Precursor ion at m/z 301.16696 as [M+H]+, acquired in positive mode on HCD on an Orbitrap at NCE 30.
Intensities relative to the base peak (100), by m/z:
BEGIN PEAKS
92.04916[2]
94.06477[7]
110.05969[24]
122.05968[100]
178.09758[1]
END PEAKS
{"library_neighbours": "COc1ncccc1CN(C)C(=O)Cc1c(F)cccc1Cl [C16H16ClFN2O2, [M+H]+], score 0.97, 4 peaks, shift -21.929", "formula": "C16H20N4O2", "name": "N-[(2-METHOXYPYRIDIN-3-YL)METHYL]-N-METHYL-4,5,6,7-TETRAHYDRO-1H-INDAZOLE-3-CARBOXAMIDE", "smiles": "COc1ncccc1CN(C)C(=O)c1n[nH]c2c1CCCC2"}
